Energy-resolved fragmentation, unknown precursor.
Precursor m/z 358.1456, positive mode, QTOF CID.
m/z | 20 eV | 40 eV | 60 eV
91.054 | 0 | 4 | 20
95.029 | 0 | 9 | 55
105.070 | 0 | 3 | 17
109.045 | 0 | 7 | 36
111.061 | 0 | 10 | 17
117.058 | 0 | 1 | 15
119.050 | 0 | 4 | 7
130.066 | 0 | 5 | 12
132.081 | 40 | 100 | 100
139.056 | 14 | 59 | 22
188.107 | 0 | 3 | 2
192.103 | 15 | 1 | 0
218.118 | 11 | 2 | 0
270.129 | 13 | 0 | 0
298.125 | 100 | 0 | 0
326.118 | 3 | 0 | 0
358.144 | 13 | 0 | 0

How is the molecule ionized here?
[M+H]+
Interpreted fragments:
298.125 C18H17FNO2+, 270.129 C17H17FNO+, 139.056 C8H8FO+, 130.066 C9H8N+, 117.058 C8H7N+, 111.061 C7H8F+, 109.045 C7H6F+, 105.070 C8H9+
Which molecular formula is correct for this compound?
C20H20FNO4
Structure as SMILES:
COC(=O)C1c2ccccc2CCN1C(=O)C(C)Oc1cccc(F)c1
What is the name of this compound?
methyl 2-[2-(3-fluorophenoxy)propanoyl]-1,2,3,4-tetrahydroisoquinoline-1-carboxylate
